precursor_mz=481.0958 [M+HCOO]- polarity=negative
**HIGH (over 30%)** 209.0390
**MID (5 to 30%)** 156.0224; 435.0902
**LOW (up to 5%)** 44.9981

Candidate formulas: C26H17N2O3P (-0.2 ppm), C19H21ClN4O4S (+0.9 ppm), C15H20N2O13 (+2.4 ppm), C19H23F3O4S2 (-3.2 ppm); 156 CHNOPSFCl formulas within 5 ppm. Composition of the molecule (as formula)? C19H21ClN4O4S. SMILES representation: COc1ccc(Cl)cc1NC(=O)NCCN1c2ccccc2N(C2CC2)S1(=O)=O. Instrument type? Orbitrap ID-X. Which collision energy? 15% (normalized).
